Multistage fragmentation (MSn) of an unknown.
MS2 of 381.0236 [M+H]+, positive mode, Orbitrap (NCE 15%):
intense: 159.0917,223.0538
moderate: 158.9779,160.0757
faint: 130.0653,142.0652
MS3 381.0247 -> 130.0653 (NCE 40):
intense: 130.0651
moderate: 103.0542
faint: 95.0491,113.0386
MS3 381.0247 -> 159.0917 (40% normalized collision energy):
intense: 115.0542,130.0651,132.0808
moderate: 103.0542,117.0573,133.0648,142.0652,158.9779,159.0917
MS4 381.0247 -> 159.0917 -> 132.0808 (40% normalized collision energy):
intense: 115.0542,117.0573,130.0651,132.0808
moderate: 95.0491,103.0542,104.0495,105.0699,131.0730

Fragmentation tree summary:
C15H14ClN4O2S2+ -(C6H6ClN3O2S2)-> C9H8N+
C15H14ClN4O2S2+ -(C5H3ClN2O2S2)-> C10H11N2+ -(CHN)-> C9H10N+
{"formula": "C15H13ClN4O2S2", "smiles": "n12ccsc1nc(Cl)c2S(=O)(=O)n1cc(CCN)c2ccccc21"}
